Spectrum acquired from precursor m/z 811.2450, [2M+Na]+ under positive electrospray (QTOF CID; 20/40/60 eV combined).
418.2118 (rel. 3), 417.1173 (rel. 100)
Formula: C20H18N4O5
Fragments: 417.1173 C20H18N4NaO5+
